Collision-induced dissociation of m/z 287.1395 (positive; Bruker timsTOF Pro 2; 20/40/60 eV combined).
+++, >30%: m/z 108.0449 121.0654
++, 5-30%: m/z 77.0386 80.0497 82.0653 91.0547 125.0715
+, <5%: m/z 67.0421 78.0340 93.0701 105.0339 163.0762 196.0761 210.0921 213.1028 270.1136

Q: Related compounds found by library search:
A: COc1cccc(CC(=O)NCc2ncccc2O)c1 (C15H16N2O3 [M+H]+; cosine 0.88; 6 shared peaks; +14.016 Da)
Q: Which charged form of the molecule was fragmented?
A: [M+H]+
Q: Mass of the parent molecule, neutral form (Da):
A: 286.1317
Q: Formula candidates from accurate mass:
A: C11H21F3N2OS (-1.6 ppm), C16H18N2O3 (+1.7 ppm), C14H20F2N2S (+2.4 ppm), C13H22ClF3O (+3.8 ppm); 31 CHNOPSFCl formulas within 10 ppm
Q: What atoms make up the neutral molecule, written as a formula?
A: C16H18N2O3
Q: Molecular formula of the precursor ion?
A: C16H19N2O3+
Q: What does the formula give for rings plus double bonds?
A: 9
Q: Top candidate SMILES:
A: COC(=O)CC(NC(=O)c1cccn1C)c1ccccc1
